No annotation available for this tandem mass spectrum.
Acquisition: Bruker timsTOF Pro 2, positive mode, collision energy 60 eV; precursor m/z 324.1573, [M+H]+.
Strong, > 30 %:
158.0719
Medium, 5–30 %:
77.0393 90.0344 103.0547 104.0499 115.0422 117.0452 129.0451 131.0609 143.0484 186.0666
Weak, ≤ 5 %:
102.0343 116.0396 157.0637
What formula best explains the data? C16H17N7O
Structural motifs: amide; benzene ring
Which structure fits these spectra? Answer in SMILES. Cn1cnc(-c2ccc(C(=O)Nc3nnc4n3CCCC4)cc2)n1
